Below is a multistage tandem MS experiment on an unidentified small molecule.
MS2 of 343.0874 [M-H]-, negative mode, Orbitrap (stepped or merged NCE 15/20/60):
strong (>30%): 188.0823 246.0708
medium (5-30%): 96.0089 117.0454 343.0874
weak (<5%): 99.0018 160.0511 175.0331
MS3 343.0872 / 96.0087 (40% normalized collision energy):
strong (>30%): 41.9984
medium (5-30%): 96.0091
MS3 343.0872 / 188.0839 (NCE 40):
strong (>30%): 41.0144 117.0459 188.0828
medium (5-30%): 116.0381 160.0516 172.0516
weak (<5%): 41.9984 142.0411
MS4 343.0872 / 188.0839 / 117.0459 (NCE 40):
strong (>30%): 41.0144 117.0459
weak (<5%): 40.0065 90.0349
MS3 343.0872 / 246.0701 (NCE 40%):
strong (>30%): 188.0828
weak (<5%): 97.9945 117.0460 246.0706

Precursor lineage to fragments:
C16H15N4O3S-, minus C12H13N3OS gives C4H2NO2-
C16H15N4O3S-, minus C6H5NO2S gives C10H10N3O-
C16H15N4O3S-, minus C4H3NO2 gives C12H12N3OS-
formula: C16H16N4O3S
smiles: CCN(C(=O)c1cccc(Nc2nccs2)c1)C1CC(=O)NC1=O
